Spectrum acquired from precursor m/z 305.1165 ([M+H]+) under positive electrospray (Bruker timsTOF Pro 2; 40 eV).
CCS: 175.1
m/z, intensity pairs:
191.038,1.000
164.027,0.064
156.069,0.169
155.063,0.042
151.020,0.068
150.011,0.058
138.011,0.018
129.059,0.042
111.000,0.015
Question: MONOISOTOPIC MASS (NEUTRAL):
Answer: 304.1091
Question: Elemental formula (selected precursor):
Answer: C15H18ClN4O+
Question: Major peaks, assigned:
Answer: 191.038 C10H8ClN2+; 156.069 C10H8N2+
Question: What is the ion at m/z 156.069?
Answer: C10H8N2+
Question: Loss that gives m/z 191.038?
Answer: C5H10N2O
Question: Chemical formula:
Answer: C15H17ClN4O
Question: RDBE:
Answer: 9
Question: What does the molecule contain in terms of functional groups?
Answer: lactam, tertiary amine, benzene ring, pyrazole, aryl chloride
Question: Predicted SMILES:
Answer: O=C1CCN(Cc2ccn(-c3ccc(Cl)cc3)n2)CCN1
